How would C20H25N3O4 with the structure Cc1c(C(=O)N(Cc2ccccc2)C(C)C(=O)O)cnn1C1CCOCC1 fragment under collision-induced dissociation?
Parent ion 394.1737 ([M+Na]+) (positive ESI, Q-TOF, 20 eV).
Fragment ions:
Intense: 156.078 [C9H11NNa+] / 233.091 [C12H13N2O3+] / 394.174 [C20H25N3NaO4+]. Moderate: 193.097 [C10H13N2O2+] / 219.115 / 233.103. Faint: 134.096 [C9H12N+].
